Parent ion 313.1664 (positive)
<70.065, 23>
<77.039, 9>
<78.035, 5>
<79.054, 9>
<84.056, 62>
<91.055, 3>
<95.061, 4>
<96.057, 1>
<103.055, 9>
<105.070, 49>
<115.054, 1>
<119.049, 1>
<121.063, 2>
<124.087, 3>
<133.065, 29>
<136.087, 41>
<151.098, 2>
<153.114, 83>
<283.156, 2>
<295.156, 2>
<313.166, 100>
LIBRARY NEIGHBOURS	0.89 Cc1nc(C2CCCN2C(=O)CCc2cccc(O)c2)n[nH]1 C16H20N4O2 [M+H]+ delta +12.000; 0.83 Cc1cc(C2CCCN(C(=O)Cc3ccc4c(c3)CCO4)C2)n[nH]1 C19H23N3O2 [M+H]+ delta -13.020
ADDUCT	[M+H]+
CANDIDATE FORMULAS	C17H20N4O2 (+1.6 ppm), C15H25N2O3P (-3.7 ppm), C10H25N4O5P (+9.2 ppm); 30 CHNOPSFCl formulas within 10 ppm
FORMULA	C17H20N4O2
FRAGMENTS	153.114 C7H13N4+; 136.087 C7H10N3+; 133.065 C9H9O+; 105.070 C8H9+; 84.056 C3H6N3+; 79.054 C6H7+; 77.039 C6H5+; 70.065 C4H8N+
DIAGNOSTIC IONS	91.055 = benzyl/tropylium, 77.039 = phenyl, 70.065 = pyrrolinium (proline/pyrrolidine immonium)
SMILES	Cc1nc(C2CCCN2C(=O)C2COc3ccccc3C2)n[nH]1
INSTRUMENT	Bruker timsTOF Pro 2
COLLISION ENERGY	20/40/60 eV combined
CCS	170.4
